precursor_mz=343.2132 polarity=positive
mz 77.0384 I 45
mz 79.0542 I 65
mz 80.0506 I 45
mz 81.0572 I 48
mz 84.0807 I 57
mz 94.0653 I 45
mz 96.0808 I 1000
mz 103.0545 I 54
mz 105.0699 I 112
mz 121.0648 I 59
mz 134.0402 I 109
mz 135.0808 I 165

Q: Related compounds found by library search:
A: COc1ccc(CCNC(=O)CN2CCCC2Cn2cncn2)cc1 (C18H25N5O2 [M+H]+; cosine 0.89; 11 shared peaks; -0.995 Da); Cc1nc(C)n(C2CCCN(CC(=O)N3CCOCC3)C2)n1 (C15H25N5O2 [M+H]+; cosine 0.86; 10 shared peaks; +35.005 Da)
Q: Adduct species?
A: [M+H]+
Q: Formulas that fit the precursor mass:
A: C11H28ClFN8O (+0.2 ppm), C19H26N4O2 (+1.0 ppm), C12H23FN10O (+5.5 ppm), C15H22N10 (+8.9 ppm); 33 CHNOPSFCl formulas within 10 ppm
Q: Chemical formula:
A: C19H26N4O2
Q: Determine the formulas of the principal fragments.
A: 135.0808 C9H11O+; 121.0648 C8H9O+; 105.0699 C8H9+; 103.0545 C8H7+; 96.0808 C6H10N+; 84.0807 C5H10N+; 81.0572 C5H7N+; 79.0542 C6H7+
Q: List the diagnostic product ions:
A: 121.0648 = methoxybenzyl, 77.0384 = phenyl
Q: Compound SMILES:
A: COc1ccc(CCNC(=O)CN2CCCC2Cn2cccn2)cc1
Q: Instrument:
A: Bruker timsTOF Pro 2
Q: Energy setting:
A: 60 eV
Q: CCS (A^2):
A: 177.7
